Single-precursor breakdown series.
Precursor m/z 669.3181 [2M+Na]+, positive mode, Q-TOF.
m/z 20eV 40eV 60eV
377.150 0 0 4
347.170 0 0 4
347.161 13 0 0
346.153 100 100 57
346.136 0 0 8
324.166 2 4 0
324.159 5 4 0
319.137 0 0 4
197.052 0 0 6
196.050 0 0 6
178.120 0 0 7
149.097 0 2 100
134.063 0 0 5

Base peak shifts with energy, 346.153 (C19H21N3NaO2+) first, then 149.097 (C10H13O+) at the top of the ramp.
1. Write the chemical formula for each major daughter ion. 346.153 C19H21N3NaO2+; 149.097 C10H13O+
2. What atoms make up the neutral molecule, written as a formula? C19H21N3O2
3. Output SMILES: COc1c(C)cc(CN(C)c2nc3ccccc3c(=O)[nH]2)cc1C
4. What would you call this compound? 2-{[(4-methoxy-3,5-dimethylphenyl)methyl](methyl)amino}-3,4-dihydroquinazolin-4-one
